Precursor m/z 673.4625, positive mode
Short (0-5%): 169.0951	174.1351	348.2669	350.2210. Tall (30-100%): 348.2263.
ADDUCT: [2M+Na]+
NEUTRAL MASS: 325.2365
FORMULA: C17H31N3O3
FRAGMENTS: 348.2263 C17H31N3NaO3+
RDBE: 4
SMILES: CC(=O)N1CCC(NC(=O)NCCOC2CCCCC2C)CC1
INSTRUMENT: Bruker timsTOF Pro 2
COLLISION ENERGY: stepped 20/40/60 eV
CCS: 257.0
